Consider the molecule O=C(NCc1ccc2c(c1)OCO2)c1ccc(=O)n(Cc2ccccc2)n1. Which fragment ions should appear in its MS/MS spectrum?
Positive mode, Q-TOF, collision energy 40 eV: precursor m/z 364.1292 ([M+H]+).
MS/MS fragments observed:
ion at 225.0914, 5
ion at 167.0863, 29
ion at 152.0626, 2
ion at 152.0462, 4 [C6H6N3O2+]
ion at 135.0445, 21 [C8H7O2+]
ion at 123.0194, 11 [C5H3N2O2+]
ion at 91.0544, 100 [C7H7+]
Collision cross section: 191.5
